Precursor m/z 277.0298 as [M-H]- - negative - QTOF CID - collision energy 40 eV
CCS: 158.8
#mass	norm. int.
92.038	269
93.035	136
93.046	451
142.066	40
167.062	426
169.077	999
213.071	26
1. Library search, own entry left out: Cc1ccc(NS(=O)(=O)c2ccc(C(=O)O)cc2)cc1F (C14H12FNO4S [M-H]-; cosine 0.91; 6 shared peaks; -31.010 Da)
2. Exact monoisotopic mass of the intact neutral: 278.0361
3. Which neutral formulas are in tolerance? C12H10N2O4S (+3.4 ppm), C10H12F2N2OS2 (+4.2 ppm), C7H17Cl2N2O3P (+6.1 ppm); 56 CHNOPSFCl formulas within 10 ppm
4. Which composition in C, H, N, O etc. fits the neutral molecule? C12H10N2O4S
5. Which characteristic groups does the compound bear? carboxylic acid, sulfonamide, benzene ring, pyridine
6. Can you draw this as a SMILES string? O=C(O)c1ccc(S(=O)(=O)Nc2ccncc2)cc1
